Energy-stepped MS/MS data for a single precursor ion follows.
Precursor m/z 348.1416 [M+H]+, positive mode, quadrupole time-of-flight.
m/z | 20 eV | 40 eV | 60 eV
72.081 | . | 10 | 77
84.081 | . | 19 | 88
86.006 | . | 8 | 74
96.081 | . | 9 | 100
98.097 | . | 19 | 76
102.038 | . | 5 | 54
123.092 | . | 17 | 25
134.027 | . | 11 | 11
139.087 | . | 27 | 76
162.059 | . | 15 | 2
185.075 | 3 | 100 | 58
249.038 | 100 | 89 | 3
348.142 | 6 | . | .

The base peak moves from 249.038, C8H13N2O3S2+, at the lowest energy to 96.081, C6H10N+, at the highest.
Fragments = 249.038 C8H13N2O3S2+, 185.075 C8H13N2OS+, 162.059 C6H12NO2S+, 139.087 C7H11N2O+, 134.027 C4H8NO2S+, 123.092 C7H11N2+, 102.038 C4H8NS+, 98.097 C6H12N+
Formula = C14H25N3O3S2
Smiles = CC1CCCN(S(=O)(=O)N2CSCC2C(=O)N2CCCC2)C1
